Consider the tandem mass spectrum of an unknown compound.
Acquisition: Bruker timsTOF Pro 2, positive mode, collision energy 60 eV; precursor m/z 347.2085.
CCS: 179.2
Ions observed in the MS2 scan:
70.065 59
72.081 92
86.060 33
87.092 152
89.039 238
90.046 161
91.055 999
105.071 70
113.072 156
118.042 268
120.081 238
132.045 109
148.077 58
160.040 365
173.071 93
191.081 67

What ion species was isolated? [M+H]+
Elemental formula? C18H26N4O3
Structure, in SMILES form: N1CCN(C(=O)NCc2ccc(C(=O)N(C)C(C)C)cc2)C(C)C1=O
